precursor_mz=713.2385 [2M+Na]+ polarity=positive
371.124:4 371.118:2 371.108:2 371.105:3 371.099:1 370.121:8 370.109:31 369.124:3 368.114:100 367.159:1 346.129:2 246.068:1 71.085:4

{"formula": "C18H20ClN3O2", "fragments": "368.114 C18H20ClN3NaO2+", "smiles": "COc1ccc(Cl)c(CNC2CC(=O)N(C)C2c2cccnc2)c1", "name": "(4R,5S)-4-{[(2-chloro-5-methoxyphenyl)methyl]amino}-1-methyl-5-(pyridin-3-yl)pyrrolidin-2-one", "instrument": "Bruker timsTOF Pro 2", "collision_energy": "20/40/60 eV combined", "ccs": "262.2"}
